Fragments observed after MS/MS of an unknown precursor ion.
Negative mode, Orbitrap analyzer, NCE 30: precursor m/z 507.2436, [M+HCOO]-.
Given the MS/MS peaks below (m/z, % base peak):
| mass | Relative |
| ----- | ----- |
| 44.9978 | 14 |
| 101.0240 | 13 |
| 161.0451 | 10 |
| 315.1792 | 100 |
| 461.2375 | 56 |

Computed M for [M+HCOO]-: 507.2436 - 44.9982 = 462.2454
Accurate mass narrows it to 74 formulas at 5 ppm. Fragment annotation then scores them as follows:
C21H33F3N4O4 0.0 ppm, 100%
C16H39N4O9P -0.1 ppm, 100%
C19H30N10O4 +0.5 ppm, 100%
C22H38O10 -2.4 ppm, 100%
Parsimony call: C22H38O10 (-2.4 ppm, RDBE 4) beats C19H30N10O4, which covers the fragments equally but needs more heteroatom kinds.
Proposed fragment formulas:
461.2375 C22H37O10-, loss of formic acid from the adduct (CH2O2)
315.1792 C16H27O6-, loss of C7H12O6
161.0451 C6H9O5-, loss of C17H30O7
101.0240 C4H5O3-, loss of C19H34O9
44.9978 CHO2-, loss of C22H38O10
Suggested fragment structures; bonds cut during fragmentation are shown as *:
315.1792 *OCC1OC(OCC2CCC3CC2C3(C)C)C(O)C(O)C1O
161.0451 *OC1OC(C)C(O)C(O)C1O
101.0240 *OC(C)C(O)C(*)O
Record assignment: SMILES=CC1OC(OCC2OC(OCC3CCC4CC3C4(C)C)C(O)C(O)C2O)C(O)C(O)C1O; formula=C22H38O10
